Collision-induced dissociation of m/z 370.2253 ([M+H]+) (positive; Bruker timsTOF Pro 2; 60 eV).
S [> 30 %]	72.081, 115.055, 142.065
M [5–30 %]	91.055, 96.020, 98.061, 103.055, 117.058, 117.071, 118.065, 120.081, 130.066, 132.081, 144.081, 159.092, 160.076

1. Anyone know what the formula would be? C20H27N5O2
2. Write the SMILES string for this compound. CC(C)(C)n1cc(C(=O)NC(Cc2ccccc2)C(=O)N2CCCC2)nn1
